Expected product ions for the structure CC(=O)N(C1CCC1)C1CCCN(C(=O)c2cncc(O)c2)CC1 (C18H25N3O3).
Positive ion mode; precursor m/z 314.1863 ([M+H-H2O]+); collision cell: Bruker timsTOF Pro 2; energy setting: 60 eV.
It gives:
strong (>30%): 135.056 [C7H7N2O+] 93.058 [C6H7N+] 107.061 [C6H7N2+] 92.050 [C6H6N+]
medium (5-30%): 80.050 [C5H6N+] 150.067 79.042 [C5H5N+] 121.041 [C6H5N2O+]
weak (<5%): 117.045 [C7H5N2+] 109.077 [C6H9N2+]
